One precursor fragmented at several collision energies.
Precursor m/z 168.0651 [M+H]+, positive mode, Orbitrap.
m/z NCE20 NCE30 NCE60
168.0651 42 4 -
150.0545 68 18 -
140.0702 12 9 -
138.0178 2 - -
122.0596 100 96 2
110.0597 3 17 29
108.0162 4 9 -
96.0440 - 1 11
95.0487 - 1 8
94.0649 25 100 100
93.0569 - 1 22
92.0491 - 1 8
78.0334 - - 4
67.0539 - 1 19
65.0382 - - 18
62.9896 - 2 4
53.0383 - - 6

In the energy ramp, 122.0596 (C7H8NO+) starts as the base peak and 94.0649 (C6H8N+) ends as it.
Question: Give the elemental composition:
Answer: C8H9NO3
Question: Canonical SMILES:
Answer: O=c1cc(C)ccn1CC(=O)O
